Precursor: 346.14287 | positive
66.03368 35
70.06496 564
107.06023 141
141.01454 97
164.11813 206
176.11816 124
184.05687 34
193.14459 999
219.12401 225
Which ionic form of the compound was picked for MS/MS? [M+H]+. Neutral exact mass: 345.1356. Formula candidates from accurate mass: C17H20ClN5O (-0.1 ppm), C15H16FN7O2 (+1.9 ppm), C22H19NO3 (-2.6 ppm), C13H21FN5O3P (-2.9 ppm), C9H18F3N7O4 (-4.8 ppm); 32 CHNOPSFCl formulas within 5 ppm. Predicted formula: C17H20ClN5O. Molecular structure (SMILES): Cc1cc(N2CCCC2)nc(CNC(=O)Nc2ccccc2Cl)n1. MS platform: Orbitrap ID-X. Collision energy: 60% (normalized).
